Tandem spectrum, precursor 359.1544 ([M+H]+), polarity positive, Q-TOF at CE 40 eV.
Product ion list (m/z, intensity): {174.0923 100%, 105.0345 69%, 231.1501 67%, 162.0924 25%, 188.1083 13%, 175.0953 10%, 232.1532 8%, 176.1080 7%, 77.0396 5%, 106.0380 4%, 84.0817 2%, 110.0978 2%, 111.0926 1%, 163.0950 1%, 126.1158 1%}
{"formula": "C18H22N4O2S", "smiles": "CC(C(=O)Nc1nccs1)N1CCCN(C(=O)c2ccccc2)CC1"}
